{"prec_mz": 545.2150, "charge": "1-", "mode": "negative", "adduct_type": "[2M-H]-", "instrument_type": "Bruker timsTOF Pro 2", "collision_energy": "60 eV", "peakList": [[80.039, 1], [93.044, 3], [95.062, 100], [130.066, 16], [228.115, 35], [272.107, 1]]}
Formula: C14H15N3O3
Fragments: 228.115 C13H14N3O-; 95.062 C5H7N2-; 93.044 C5H5N2-
Smiles: CCc1cc(C(=O)Nc2ccc(C)c(C(=O)O)c2)n[nH]1
Name: 5-(5-ethyl-1H-pyrazole-3-amido)-2-methylbenzoic acid
